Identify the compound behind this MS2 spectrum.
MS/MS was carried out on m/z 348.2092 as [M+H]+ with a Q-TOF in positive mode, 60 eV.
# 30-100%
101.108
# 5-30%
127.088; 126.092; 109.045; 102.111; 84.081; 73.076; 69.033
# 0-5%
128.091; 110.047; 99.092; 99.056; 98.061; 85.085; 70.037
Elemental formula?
C19H26FN3O2
Deduced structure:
N1(C(=O)NC(C)Cc2ccccc2F)CCCN(C(=O)C2CC2)CC1
Name:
4-cyclopropanecarbonyl-N-[1-(2-fluorophenyl)propan-2-yl]-1,4-diazepane-1-carboxamide
